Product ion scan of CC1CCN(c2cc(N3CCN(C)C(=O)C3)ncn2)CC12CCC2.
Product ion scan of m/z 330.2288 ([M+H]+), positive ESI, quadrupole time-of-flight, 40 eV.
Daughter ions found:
330.2291:625[C18H28N5O+] 303.2012:37 302.2082:261[C17H26N4O+] 274.1679:42[C14H20N5O+] 259.1923:353[C15H23N4+] 245.1771:248[C14H21N4+] 234.1352:30[C11H16N5O+] 231.1615:132[C13H19N4+] 220.1199:999[C10H14N5O+] 208.1205:142[C9H14N5O+] 192.1254:114[C9H14N5+] 163.0986:97[C8H11N4+] 149.0828:156[C7H9N4+] 137.0826:48[C6H9N4+] 135.0672:27[C6H7N4+] 81.0704:60[C6H9+]
